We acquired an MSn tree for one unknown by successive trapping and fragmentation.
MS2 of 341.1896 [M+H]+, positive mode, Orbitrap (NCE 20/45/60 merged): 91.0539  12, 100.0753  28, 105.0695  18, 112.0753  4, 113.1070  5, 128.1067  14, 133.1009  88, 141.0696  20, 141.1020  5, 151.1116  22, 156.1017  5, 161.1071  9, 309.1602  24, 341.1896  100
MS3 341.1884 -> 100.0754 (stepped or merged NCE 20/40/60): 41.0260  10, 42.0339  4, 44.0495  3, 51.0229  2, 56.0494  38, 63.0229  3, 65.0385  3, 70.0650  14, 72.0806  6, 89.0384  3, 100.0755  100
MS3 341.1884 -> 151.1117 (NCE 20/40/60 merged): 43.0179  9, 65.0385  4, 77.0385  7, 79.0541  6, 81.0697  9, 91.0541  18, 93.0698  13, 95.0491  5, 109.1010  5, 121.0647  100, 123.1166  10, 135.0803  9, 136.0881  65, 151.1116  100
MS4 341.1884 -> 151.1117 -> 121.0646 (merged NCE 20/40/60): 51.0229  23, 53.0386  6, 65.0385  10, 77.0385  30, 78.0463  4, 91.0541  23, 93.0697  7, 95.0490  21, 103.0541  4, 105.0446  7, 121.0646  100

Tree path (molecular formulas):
C17H29N2O3S+ -(C12H19NO2S)-> C5H10NO+
What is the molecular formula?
C17H28N2O3S
SMILES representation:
Cc1cc(C)c(C)c(S(=O)(=O)NCCCN2CCOCC2)c1C
